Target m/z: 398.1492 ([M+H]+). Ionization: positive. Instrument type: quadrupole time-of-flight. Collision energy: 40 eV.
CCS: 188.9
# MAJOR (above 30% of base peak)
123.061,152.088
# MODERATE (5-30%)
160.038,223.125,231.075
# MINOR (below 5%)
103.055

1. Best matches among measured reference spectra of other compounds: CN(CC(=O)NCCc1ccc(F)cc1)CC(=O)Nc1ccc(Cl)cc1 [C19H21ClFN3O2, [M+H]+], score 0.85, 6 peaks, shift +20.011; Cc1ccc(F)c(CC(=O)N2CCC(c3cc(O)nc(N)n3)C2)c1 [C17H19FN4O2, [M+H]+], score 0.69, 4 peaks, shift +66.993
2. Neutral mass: 397.1413
3. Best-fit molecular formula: C19H19F4N3O2
4. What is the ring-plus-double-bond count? 10
5. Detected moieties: amide; tertiary amine; benzene ring; aryl fluoride
6. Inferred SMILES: CN(CC(=O)NCCc1ccc(F)cc1)CC(=O)Nc1ccc(F)c(F)c1F
